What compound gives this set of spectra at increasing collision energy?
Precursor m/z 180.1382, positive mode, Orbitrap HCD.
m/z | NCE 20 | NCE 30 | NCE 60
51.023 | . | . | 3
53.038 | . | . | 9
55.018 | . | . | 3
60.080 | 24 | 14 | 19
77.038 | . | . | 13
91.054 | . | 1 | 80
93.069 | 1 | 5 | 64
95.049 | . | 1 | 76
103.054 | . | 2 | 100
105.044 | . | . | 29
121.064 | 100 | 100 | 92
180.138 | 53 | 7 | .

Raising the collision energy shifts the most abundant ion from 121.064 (C8H9O+) to 103.054 (C8H7+).
{"adduct": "[M]+", "fragments": "121.064 C8H9O+; 103.054 C8H7+; 95.049 C6H7O+; 93.069 C7H9+; 91.054 C7H7+; 77.038 C6H5+; 60.080 C3H10N+", "formula": "C11H18NO+", "np_class": "Alkaloids; Tyrosine alkaloids", "name": "Candicine", "smiles": "C[N+](C)(C)CCc1ccc(O)cc1"}
